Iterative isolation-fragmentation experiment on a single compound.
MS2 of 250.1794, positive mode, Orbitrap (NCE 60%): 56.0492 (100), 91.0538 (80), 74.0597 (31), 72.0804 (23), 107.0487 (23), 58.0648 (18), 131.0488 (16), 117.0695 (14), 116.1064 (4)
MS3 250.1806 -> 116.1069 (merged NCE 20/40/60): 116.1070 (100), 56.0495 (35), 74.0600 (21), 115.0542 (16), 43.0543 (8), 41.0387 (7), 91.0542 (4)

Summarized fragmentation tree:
C15H24NO2+ -(C9H10O)-> C6H14NO+
Name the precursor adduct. [M+H]+. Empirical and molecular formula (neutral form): C15H23NO2. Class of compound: Benzenoids / Phenol ethers. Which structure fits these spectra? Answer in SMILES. c1ccc(CC=C)c(OCC(O)CNC(C)C)c1. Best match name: Alprenolol.
